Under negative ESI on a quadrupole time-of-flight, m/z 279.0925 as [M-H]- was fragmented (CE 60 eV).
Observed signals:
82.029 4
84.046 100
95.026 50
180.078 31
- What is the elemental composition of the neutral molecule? C12H16N4O2S
- What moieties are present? amide, lactam
- What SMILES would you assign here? O=C(CCN1CCCC1=O)Nc1nc(C2CC2)ns1
